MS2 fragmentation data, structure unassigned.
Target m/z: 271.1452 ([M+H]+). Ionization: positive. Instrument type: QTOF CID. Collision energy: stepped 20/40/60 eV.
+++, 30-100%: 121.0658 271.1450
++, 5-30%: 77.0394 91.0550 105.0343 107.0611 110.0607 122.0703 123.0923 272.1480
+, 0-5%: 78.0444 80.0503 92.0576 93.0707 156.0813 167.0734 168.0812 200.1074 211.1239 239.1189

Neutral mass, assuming [M+H]+: 271.1452 - 1.0073 = 270.1379 Da.
10 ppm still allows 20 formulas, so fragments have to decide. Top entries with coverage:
C13H19FN2O3 -0.2 ppm, 93%
C16H18N2O2 +4.1 ppm, 94%
C11H19ClN6 +7.2 ppm, 85%
C13H22N2O2S -8.4 ppm, 88%
C9H15FN8O +9.8 ppm, 94%
Result: C16H18N2O2 (+4.1 ppm, RDBE 9). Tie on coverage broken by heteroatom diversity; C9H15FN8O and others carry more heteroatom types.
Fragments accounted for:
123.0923 C7H11N2+, loss of C9H8O2
121.0658 C8H9O+, loss of C8H10N2O
107.0611 C6H7N2+, loss of C10H12O2
105.0343 C7H5O+, loss of C9H14N2O
93.0707 C7H9+, loss of C9H10N2O2
91.0550 C7H7+, loss of C9H12N2O2; benzyl/tropylium
77.0394 C6H5+, loss of C10H14N2O2; phenyl
Pieces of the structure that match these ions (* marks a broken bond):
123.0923 *N(CC)c1cccnc1
121.0658 *C(OC)c1ccccc1
107.0611 *CN(*)c1cccnc1
105.0343 *OC(*)c1ccccc1
Everything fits CCN(C(=O)C(OC)c1ccccc1)c1cccnc1, a C16H18N2O2 molecule.
